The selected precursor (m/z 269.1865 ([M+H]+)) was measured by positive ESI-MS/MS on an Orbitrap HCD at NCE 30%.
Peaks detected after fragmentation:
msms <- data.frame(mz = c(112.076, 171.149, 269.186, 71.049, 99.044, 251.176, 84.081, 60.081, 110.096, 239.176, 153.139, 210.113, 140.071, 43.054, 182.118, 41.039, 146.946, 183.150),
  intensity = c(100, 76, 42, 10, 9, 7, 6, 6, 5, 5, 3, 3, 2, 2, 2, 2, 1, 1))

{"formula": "C14H24N2O3", "smiles": "CCCNC(=O)C1CCN(C(=O)C2CCOC2)CC1"}
